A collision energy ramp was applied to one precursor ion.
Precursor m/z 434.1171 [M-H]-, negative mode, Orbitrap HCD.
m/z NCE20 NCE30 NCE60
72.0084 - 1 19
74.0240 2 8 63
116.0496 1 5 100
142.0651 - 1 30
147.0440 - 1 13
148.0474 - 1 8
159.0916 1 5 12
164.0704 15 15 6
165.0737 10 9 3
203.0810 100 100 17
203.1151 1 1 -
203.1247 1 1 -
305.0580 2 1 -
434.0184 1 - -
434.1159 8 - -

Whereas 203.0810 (C11H11N2O2-) is the most intense fragment under gentle conditions, 116.0496 (C8H6N-) prevails under harsh ones.
1. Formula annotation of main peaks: 203.0810 C11H11N2O2-, 159.0916 C10H11N2-, 116.0496 C8H6N-, 74.0240 C2H4NO2-, 72.0084 C2H2NO2-
2. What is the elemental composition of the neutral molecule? C23H21N3O4S
3. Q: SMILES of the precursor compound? COc1ccc(-c2nc(CC(=O)NC(Cc3c[nH]c4ccccc34)C(=O)O)cs2)cc1
